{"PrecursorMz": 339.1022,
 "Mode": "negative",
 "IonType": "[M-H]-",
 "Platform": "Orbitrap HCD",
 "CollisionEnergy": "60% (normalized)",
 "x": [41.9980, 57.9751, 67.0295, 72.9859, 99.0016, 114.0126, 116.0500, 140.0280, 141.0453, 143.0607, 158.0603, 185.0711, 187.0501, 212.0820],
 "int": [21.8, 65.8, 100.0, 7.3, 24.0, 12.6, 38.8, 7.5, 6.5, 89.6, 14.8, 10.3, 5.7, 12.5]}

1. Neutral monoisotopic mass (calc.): 340.1106
2. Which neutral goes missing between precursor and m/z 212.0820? C4H5N3S
3. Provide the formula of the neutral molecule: C16H16N6OS
4. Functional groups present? amide; aniline nitrogen; benzene ring; pyrazole
5. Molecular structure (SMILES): Cc1nnc(N2CC(NC(=O)c3cccc(-n4cccn4)c3)C2)s1
